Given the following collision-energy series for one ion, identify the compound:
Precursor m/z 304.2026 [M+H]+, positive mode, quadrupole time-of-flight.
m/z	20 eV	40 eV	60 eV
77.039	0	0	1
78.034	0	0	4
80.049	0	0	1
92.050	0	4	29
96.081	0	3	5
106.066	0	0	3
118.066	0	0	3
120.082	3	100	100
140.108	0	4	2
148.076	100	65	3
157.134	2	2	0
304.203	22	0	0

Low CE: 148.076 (C9H10NO+) most intense. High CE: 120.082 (C8H10N+) most intense.
Question: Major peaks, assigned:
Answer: 148.076 C9H10NO+, 120.082 C8H10N+, 92.050 C6H6N+
Question: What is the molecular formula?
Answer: C17H25N3O2
Question: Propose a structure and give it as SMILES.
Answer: NC(=O)CCC1CCCN(C(=O)CCCc2ccccn2)C1
